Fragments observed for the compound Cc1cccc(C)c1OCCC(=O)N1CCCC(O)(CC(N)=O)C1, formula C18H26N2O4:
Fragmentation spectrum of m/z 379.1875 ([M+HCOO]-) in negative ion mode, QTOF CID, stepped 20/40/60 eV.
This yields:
strong (>30%): 121.0656 [C8H9O-] 152.0716 [C8H10NO2-] 211.1091 [C10H15N2O3-]
weak (<5%): 124.0399 [C6H6NO2-] 134.0615 [C8H8NO-] 194.0305
